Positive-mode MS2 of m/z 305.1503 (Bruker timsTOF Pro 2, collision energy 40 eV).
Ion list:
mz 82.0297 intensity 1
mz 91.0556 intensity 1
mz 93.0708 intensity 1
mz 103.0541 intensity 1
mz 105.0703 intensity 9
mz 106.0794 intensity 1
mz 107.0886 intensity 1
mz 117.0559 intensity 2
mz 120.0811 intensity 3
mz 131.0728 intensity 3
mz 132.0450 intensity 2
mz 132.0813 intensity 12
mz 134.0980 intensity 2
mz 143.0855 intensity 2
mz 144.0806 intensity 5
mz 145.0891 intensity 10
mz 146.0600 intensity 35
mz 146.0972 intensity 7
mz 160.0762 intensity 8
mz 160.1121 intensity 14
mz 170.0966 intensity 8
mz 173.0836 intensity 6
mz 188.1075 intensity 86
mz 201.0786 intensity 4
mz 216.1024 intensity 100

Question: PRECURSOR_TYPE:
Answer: [M+H]+
Question: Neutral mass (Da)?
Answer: 304.1423
Question: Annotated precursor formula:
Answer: C16H21N2O4+
Question: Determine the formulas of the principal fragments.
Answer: 216.1024 C13H14NO2+, 188.1075 C12H14NO+, 160.1121 C11H14N+, 160.0762 C10H10NO+, 146.0600 C9H8NO+, 145.0891 C10H11N+, 132.0813 C9H10N+, 105.0703 C8H9+
Question: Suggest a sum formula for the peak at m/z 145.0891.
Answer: C10H11N+
Question: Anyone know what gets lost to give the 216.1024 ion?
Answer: C3H7NO2
Question: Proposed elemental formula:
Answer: C16H20N2O4
Question: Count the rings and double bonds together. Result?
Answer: 8
Question: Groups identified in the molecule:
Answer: carboxylic acid; amide; lactam; benzene ring
Question: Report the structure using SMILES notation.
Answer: c1cc(C)c(C)cc1N1CCC(C(=O)N(C)CC(=O)O)C1=O
